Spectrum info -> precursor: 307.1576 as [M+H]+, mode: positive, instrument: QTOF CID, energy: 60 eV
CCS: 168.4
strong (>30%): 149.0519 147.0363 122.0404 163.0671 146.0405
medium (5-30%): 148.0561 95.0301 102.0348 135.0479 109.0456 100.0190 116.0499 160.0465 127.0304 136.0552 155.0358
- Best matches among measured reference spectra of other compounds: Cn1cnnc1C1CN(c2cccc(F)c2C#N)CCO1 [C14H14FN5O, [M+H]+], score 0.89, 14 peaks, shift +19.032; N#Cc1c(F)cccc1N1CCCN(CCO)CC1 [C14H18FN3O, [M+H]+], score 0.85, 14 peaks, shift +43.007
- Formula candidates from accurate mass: C15H19FN4O2 (+3.7 ppm), C15H27FOS2 (+5.2 ppm), C10H20ClFN8 (+6.5 ppm), C14H23FO6 (+8.0 ppm); 29 CHNOPSFCl formulas within 10 ppm
- What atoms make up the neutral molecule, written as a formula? C15H19FN4O2
- List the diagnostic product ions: 109.0456 = fluorobenzyl
- What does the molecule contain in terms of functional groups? amide, tertiary amine, aniline nitrogen, nitrile, benzene ring, morpholine, aryl fluoride
- Compound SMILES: CN(CC(N)=O)CC1CN(c2cccc(F)c2C#N)CCO1
